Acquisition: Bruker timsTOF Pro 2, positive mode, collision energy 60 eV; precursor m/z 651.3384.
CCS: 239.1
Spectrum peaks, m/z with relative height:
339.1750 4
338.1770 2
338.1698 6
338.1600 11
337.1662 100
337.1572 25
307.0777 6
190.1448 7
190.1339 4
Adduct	[2M+Na]+
Neutral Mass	314.1743
Formula	C17H22N4O2
Groups	amide, methoxy, aniline nitrogen, benzene ring, piperidine, pyrazole
Smiles	COc1cccc(N2CCCC(NC(=O)c3cnn(C)c3)C2)c1
